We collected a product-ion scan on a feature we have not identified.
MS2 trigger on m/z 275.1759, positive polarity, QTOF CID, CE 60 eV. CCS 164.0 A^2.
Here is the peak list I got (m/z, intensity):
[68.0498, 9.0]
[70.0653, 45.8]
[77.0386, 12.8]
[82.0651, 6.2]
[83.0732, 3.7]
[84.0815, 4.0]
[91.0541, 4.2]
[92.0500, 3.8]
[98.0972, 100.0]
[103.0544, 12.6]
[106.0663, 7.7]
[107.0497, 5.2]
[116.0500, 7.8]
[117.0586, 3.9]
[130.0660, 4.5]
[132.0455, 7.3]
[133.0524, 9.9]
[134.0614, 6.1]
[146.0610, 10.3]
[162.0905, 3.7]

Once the [M+H]+ adduct is accounted for, M = 275.1759 - 1.0073 = 274.1686 Da.
The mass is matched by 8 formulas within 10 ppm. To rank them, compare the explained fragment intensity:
C16H22N2O2 +1.8 ppm, 99%
C9H19FN8O +7.4 ppm, 82%
C9H22N8S -0.7 ppm, 75%
C11H23ClN6 +4.9 ppm, 74%
C13H23FN2O3 -2.4 ppm, 63%
Taking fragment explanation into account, C16H22N2O2 ranks highest (+1.8 ppm; RDBE 7).
What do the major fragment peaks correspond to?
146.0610 C9H8NO+, loss of C7H15NO
133.0524 C8H7NO+, loss of C8H16NO
103.0544 C8H7+, loss of C8H16N2O2
98.0972 C6H12N+, loss of C10H11NO2
77.0386 C6H5+, loss of C10H18N2O2; phenyl
70.0653 C4H8N+, loss of C12H15NO2
68.0498 C4H6N+, loss of C12H17NO2
Substructures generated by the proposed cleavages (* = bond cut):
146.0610 *N1CCCc2cccc(O)c21
98.0972 *CN(CC)C1CC1
Pretty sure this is CCN(CC(=O)N1CCCc2cccc(O)c21)C1CC1 - formula checks out as C16H22N2O2.
